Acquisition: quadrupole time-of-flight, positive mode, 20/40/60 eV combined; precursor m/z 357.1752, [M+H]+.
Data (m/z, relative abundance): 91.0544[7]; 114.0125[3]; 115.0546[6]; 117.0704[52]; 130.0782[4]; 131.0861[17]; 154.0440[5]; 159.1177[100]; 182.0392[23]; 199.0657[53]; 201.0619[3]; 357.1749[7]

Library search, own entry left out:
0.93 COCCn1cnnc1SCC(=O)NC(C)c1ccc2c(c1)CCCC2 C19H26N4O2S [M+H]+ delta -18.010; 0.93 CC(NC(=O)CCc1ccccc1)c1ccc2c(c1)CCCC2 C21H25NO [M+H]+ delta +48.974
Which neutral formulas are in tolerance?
C14H28O10 (-0.9 ppm), C19H24N4OS (+2.4 ppm), C16H22F2N4O3 (+5.4 ppm), C14H30FN2O3PS (-5.5 ppm); 60 CHNOPSFCl formulas within 10 ppm
Which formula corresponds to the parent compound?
C19H24N4OS
Elucidated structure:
CC(NC(=O)CSc1nncn1C1CC1)c1ccc2c(c1)CCCC2
